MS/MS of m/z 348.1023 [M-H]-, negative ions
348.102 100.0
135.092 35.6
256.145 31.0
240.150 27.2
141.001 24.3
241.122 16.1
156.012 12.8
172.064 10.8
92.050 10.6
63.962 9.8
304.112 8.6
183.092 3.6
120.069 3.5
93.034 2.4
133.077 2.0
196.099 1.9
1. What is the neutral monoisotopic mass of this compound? 349.1096
2. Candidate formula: C16H19N3O4S
3. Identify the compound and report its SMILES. Cc1[nH]c(C2CCN(S(=O)(=O)c3ccccc3)CC2)nc1C(=O)O
4. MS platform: Orbitrap ID-X
5. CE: merged NCE 20/45/60
